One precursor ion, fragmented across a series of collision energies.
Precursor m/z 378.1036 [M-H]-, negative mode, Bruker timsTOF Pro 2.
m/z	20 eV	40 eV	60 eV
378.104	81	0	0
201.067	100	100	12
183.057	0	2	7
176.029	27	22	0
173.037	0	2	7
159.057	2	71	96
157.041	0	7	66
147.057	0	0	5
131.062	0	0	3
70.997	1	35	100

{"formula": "C19H17N5O2S", "smiles": "Cc1nc(-c2ncccn2)sc1C(=O)Nc1ccc2c(c1)CCCC(=O)N2"}
